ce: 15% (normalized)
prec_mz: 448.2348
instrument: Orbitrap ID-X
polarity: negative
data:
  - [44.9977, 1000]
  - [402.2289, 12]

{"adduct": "[M+HCOO]-", "neutral_mass": "403.2372", "formula": "C24H29N5O", "precursor_ion": "C25H30N5O3-", "smiles": "c12cc(-c3ccc(C)cc3C)nn1ccnc2N1CCCC(C(=O)NCC2CC2)C1"}
